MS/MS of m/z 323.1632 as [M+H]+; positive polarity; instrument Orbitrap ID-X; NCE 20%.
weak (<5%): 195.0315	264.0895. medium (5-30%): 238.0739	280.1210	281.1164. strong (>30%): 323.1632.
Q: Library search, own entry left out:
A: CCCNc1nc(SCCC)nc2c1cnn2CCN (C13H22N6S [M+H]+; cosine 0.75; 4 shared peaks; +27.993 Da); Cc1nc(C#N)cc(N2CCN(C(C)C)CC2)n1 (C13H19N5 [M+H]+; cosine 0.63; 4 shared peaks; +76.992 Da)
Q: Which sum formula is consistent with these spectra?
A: C16H23ClN4O
Q: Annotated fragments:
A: 281.1164 C13H18ClN4O+, 280.1210 C14H19ClN3O+, 238.0739 C11H13ClN3O+, 195.0315 C9H8ClN2O+
Q: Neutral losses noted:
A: C3H6 (propene) to 281.1164
Q: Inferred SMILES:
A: CC(C)N1CCN(C(=O)c2cc(NC3CC3)ncc2Cl)CC1
